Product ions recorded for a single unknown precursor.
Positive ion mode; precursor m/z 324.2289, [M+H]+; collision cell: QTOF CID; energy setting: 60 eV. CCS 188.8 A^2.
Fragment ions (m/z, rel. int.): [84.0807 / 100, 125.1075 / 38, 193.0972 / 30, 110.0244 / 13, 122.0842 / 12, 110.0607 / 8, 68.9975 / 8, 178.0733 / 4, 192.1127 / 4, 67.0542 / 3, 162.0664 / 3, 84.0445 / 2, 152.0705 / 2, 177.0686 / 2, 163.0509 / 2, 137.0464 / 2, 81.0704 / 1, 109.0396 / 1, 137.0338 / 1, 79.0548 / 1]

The [M+H]+ assignment implies a neutral mass of 324.2289 - 1.0073 = 323.2216 Da.
We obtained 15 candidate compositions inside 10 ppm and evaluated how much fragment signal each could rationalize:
C10H29N9OS +0.1 ppm, 76%
C17H29N3O3 +2.3 ppm, 97%
C15H26FN7 -5.4 ppm, 69%
C11H30N7O2P +5.5 ppm, 68%
C10H26FN9O2 +7.0 ppm, 68%
No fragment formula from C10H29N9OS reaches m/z 68.9975, yet C17H29N3O3 explains it as C3HO2+.
The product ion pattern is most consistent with C17H29N3O3 (mass error +2.3 ppm, RDBE 5).
Fragment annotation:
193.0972 C10H13N2O2+, loss of C7H17NO
178.0733 C9H10N2O2+, loss of C8H20NO
125.1075 C7H13N2+, loss of C10H17NO3
122.0842 C7H10N2+, loss of C10H20NO3
110.0607 C6H8NO+, loss of C11H22N2O2
84.0807 C5H10N+, loss of C12H20N2O3
68.9975 C3HO2+, loss of C14H29N3O
Fragments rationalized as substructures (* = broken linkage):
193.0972 *C(=O)c1c(C)nc(C(C)(C)C)[nH]c1=O
Spectrum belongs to 2-tert-butyl-N-(3-ethyl-2-hydroxypentyl)-4-methyl-6-oxo-1,6-dihydropyrimidine-5-carboxamide (C17H29N3O3); structure given as CCC(CC)C(O)CNC(=O)c1c(C)nc(C(C)(C)C)[nH]c1=O.
